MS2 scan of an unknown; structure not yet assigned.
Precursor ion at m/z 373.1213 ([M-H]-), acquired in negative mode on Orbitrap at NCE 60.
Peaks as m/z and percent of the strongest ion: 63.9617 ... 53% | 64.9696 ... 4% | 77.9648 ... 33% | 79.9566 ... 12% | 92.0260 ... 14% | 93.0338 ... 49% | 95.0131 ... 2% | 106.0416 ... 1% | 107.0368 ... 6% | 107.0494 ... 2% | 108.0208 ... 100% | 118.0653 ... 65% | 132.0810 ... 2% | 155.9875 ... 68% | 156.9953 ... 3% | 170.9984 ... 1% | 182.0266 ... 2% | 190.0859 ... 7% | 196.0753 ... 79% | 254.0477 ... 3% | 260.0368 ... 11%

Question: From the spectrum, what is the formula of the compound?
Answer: C19H22N2O4S
Question: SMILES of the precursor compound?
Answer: CC(NS(=O)(=O)c1ccc(OCC(=O)NC2CC2)cc1)c1ccccc1
